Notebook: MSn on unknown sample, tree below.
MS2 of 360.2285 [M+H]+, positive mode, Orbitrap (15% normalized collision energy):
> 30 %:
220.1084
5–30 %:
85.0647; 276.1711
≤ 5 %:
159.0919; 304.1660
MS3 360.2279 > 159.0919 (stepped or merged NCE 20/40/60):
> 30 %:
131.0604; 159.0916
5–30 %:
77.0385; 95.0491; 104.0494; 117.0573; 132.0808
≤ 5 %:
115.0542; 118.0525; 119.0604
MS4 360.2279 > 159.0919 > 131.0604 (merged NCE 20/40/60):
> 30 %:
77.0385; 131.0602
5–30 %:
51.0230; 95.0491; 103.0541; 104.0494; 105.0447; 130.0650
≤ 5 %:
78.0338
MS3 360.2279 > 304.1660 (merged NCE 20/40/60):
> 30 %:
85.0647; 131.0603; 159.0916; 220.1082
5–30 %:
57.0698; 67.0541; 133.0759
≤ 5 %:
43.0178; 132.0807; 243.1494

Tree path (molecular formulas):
C20H30N3O3+ -(C10H19NO3)-> C10H11N2+ -(C2H4)-> C8H7N2+
C20H30N3O3+ -(C4H8)-> C16H22N3O3+
Formula	C20H29N3O3
Smiles	C(C)(C)(C)OC(=O)NC(C)Cc1cccc2c1cnn2C1CCCCO1
